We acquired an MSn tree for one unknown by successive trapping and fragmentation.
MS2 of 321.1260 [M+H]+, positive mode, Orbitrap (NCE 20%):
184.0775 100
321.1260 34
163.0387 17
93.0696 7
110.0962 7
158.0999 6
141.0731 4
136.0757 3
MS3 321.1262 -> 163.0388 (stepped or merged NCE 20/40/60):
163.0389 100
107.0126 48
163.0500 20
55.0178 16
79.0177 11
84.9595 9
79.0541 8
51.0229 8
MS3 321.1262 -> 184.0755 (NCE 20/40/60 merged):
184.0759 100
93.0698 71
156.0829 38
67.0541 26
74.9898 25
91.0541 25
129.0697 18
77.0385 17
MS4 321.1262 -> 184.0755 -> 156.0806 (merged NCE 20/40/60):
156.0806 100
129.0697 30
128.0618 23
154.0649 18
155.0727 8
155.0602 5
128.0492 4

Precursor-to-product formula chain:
C16H21N2O3S+ -(C4H11NO2S)-> C12H10NO+ -(CO)-> C11H10N+
{"formula": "C16H20N2O3S", "smiles": "C1Oc2ccc(NC(=O)N3C4CCC3CC(SC)C4)cc2O1"}
